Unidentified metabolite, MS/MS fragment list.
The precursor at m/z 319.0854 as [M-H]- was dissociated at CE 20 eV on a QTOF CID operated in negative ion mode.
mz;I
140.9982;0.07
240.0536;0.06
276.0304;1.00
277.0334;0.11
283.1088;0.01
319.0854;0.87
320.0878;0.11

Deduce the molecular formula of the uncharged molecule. C16H17ClN2O3. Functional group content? amide; benzene ring; pyridine; aryl chloride. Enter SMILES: CC(C)Oc1ccc(NC(=O)c2ccc(C)[nH]c2=O)c(Cl)c1. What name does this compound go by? N-[2-chloro-4-(propan-2-yloxy)phenyl]-6-methyl-2-oxo-1,2-dihydropyridine-3-carboxamide.
